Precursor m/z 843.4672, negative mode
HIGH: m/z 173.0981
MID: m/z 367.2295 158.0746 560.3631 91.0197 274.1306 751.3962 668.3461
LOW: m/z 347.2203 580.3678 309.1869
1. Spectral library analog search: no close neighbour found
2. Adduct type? [M-H]-
3. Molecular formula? C43H65FN6O10
4. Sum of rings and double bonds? 14
5. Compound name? Solithromycin
6. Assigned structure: CCC1OC(=O)C(C)(F)C(=O)C(C)C(OC2OC(C)CC(N(C)C)C2O)C(C)(OC)CC(C)C(=O)C(C)C2N(CCCCn3cc(-c4cccc(N)c4)nn3)C(=O)OC12C
7. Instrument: Orbitrap ID-X
8. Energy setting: 20% (normalized)
